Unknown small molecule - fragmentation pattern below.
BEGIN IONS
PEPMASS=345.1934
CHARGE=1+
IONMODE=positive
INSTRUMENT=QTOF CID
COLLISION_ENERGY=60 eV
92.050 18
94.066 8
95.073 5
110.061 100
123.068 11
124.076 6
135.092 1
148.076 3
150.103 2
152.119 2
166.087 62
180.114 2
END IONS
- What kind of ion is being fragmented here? [M+H]+
- Which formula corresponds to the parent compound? C18H24N4O3
- What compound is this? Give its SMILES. Cc1ccn(CC(C)(O)C(=O)N2CCC(c3ccn[nH]3)CC2)c(=O)c1
